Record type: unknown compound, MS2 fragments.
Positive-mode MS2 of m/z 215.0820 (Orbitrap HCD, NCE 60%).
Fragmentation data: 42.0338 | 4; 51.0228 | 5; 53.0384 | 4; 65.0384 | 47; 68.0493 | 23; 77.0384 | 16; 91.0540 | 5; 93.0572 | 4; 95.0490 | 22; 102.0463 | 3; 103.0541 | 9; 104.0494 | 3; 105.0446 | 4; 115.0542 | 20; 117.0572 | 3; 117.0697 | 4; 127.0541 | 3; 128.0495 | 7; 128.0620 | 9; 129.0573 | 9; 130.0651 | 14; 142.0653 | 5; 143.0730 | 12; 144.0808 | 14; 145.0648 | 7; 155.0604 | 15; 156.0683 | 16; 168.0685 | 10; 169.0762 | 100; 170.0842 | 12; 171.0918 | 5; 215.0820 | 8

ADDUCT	[M+H]+
FORMULA	C12H10N2O2
SMILES	c1cc(C)nnc1-c1ccc(C(=O)O)cc1
NAME	4-(6-METHYLPYRIDAZIN-3-YL)BENZOIC ACID
